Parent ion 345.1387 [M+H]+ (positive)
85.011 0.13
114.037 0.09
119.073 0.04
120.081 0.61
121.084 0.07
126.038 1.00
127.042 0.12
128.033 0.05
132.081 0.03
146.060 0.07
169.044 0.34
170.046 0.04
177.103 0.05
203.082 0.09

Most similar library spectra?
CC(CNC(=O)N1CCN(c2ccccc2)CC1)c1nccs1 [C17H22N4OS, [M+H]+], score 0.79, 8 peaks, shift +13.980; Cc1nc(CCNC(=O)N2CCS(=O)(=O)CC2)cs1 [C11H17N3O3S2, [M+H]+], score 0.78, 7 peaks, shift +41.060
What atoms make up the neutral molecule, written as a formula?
C17H20N4O2S
Exercise: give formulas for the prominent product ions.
169.044 C7H9N2OS+, 126.038 C6H8NS+, 120.081 C8H10N+
Equivalents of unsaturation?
10
Inferred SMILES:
Cc1nc(C)c(CNC(=O)NCC(=O)N2CCc3ccccc32)s1
Instrument:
Bruker timsTOF Pro 2
CE:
40 eV
Collision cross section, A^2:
177.7
